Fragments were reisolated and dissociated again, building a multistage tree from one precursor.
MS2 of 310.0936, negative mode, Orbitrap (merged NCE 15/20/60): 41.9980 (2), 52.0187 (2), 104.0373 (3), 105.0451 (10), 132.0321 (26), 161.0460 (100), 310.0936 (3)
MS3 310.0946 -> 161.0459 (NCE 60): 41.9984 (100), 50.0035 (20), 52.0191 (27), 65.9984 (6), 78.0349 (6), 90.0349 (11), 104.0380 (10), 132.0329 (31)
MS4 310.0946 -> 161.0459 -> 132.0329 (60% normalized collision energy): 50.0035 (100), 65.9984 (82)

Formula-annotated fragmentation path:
C15H12N5O3- -(C8H7NO2)-> C7H5N4O- -(HN2)-> C7H4N2O-
1. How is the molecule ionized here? [M-H]-
2. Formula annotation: C15H13N5O3
3. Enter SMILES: COc1ccc(NC(=O)Nc2ccc3[nH]nnc(=O)c3c2)cc1
